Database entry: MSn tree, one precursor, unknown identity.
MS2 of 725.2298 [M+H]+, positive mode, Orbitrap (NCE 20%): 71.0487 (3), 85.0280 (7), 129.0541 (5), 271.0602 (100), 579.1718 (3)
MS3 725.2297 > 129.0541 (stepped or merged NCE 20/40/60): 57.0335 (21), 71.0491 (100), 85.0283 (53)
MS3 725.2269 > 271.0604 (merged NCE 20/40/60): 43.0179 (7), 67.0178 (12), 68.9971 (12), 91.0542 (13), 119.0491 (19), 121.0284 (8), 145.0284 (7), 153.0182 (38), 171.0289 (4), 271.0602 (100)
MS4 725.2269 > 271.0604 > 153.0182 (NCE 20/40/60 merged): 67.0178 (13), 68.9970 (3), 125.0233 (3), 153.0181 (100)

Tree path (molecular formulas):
C33H41O18+ -(C27H32O15)-> C6H9O3+
C33H41O18+ -(C18H30O13)-> C15H11O5+ -(C8H6O)-> C7H5O4+
Q: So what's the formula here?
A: C33H40O18
Q: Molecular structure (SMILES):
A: CC1OC(OCC2OC(Oc3cc(O)c4c(=O)cc(-c5ccc(O)cc5)oc4c3)C(OC3OC(C)C(O)C(O)C3O)C(O)C2O)C(O)C(O)C1O
Q: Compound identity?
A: Ligustroflavone
Q: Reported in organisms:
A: Ligustrum vulgare
